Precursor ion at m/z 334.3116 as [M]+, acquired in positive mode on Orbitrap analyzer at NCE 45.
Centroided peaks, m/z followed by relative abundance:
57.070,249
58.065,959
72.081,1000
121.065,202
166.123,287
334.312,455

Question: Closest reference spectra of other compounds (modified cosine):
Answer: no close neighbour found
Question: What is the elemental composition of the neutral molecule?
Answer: C22H40NO+
Question: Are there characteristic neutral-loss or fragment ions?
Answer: 58.065 = dimethyliminium, 57.070 = butyl cation
Question: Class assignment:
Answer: Benzenoids / Phenol ethers
Question: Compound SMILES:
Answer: CCCCCCCCCCCC[N+](C)(C)CCOc1ccccc1
Question: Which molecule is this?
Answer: Domiphen
